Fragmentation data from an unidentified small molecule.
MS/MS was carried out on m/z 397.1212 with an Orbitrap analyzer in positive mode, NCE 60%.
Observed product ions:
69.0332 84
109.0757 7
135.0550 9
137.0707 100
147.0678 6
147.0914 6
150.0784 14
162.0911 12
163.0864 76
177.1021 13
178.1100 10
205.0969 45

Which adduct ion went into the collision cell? [M+H]+
What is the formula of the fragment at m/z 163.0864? C9H11N2O+
What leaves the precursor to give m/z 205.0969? C10H8O2S
Which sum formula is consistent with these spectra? C21H20N2O4S
Index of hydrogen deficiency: 13
Give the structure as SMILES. C1(=O)CCCN1c1ccc(NS(=O)(=O)c2ccc3ccccc3c2)cc1OC
